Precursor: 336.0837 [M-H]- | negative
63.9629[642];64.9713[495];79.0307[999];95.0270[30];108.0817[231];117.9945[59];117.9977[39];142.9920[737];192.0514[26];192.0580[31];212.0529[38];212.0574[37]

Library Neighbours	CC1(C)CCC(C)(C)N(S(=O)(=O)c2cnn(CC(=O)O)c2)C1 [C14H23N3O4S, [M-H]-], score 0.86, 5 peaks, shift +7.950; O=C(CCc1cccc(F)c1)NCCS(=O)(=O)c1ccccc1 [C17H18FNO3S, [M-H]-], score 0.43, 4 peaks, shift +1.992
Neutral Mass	337.0908
Formula	C12H17F2N3O4S
Rdbe	5
Smiles	n1cc(S(=O)(=O)N2CC(C)C(F)(F)C(C)C2)cn1CC(=O)O
Name	2-{4-[(4,4-difluoro-3,5-dimethylpiperidin-1-yl)sulfonyl]-1H-pyrazol-1-yl}acetic acid
Instrument	Bruker timsTOF Pro 2
Collision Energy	60 eV
Ccs	169.2
